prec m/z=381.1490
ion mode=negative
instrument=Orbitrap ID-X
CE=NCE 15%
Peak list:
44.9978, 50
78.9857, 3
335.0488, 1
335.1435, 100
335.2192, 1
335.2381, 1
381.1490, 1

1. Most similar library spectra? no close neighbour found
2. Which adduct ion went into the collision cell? [M+HCOO]-
3. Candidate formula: C17H24N2O3S
4. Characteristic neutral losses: CH2O2 (formic acid from the adduct) to 335.1435
5. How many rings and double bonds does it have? 7
6. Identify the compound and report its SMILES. O=C(NC1CCS(=O)(=O)C1)N1CCC(Cc2ccccc2)CC1
